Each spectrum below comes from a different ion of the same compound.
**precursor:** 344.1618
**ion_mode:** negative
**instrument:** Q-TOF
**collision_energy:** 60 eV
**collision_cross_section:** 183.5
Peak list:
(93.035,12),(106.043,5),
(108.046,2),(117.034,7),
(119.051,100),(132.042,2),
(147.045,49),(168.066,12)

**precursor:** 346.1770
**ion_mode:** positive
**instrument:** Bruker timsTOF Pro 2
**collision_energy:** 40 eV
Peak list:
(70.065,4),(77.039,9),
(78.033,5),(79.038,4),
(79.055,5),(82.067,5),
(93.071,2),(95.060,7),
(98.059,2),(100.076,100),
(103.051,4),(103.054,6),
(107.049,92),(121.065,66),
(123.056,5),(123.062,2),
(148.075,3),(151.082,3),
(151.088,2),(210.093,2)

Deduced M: 345.1691 from 344.1618 as [M-H]-, 345.1697 from 346.1770 as [M+H]+.
Formula: C18H23N3O4
Fragments: from the [M+H]+ precursor, 121.065 C8H9O+; 107.049 C7H7O+; 100.076 C5H10NO+; 95.060 C5H7N2+; 77.039 C6H5+
Name: N-[4-(3-ethyl-1,2,4-oxadiazol-5-yl)oxan-4-yl]-3-(2-hydroxyphenyl)propanamide
Smiles: CCc1noc(C2(NC(=O)CCc3ccccc3O)CCOCC2)n1
